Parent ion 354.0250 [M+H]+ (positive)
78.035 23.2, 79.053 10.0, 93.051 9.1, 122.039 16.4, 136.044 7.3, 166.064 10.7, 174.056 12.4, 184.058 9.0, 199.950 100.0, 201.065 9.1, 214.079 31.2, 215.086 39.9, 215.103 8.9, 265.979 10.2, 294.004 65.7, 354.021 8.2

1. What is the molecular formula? C14H13BrFN3O2
2. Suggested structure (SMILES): COC(=O)C1CCn2c(nnc2-c2cc(F)ccc2Br)C1
3. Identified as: methyl 3-(2-bromo-5-fluorophenyl)-5H,6H,7H,8H-[1,2,4]triazolo[4,3-a]pyridine-7-carboxylate
4. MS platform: Bruker timsTOF Pro 2
5. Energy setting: 60 eV
6. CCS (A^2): 166.0
